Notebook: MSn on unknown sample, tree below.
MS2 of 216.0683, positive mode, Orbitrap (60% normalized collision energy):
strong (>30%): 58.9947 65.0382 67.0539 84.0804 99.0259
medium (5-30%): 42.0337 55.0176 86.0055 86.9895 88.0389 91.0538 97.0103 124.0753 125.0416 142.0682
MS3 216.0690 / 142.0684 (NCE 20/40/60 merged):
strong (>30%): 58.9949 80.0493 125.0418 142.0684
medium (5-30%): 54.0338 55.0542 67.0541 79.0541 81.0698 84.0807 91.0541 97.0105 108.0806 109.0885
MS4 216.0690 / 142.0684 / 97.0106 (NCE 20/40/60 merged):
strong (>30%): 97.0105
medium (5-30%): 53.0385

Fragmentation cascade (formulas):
C9H14NO3S+, minus C2H2O3 gives C7H12NS+, minus C2H7N gives C5H5S+
{"adduct": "[M+H]+", "formula": "C9H13NO3S", "smiles": "O=C(O)C1CSC2(CCCC2)C(=O)N1", "name": "(8S)-10-OXO-6-THIA-9-AZASPIRO[4.5]DECANE-8-CARBOXYLIC ACID"}
